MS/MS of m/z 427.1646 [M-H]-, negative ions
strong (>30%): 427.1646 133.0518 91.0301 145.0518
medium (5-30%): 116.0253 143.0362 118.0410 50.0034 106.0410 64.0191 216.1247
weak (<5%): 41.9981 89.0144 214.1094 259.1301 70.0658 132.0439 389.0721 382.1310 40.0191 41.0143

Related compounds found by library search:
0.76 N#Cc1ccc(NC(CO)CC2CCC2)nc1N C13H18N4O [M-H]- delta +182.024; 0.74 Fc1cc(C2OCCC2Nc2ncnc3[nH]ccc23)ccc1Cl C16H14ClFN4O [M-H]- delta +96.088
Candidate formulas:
C17H32O10S (+0.6 ppm), C21H25ClN6O2 (-2.0 ppm), C21H30ClFN2O2S (+4.3 ppm), C19H38ClO2PS2 (-4.8 ppm); 81 CHNOPSFCl formulas within 5 ppm
Formula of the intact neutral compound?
C21H25ClN6O2
Assigned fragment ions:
216.1247 C11H14N5-; 145.0518 C7H5N4-; 143.0362 C7H3N4-; 133.0518 C6H5N4-; 118.0410 C6H4N3-; 116.0253 C6H2N3-; 64.0191 C4H2N-; 50.0034 C3N-
Mass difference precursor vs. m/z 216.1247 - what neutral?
C10H10ClNO2
Can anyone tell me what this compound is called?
capivasertib
Elucidated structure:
NC1(C(=O)NC(CCO)c2ccc(Cl)cc2)CCN(c2ncnc3[nH]ccc23)CC1
MS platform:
Orbitrap ID-X, MSn scans merged into one pseudo-MS2
Which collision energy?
stepped or merged NCE 20/40/45/60
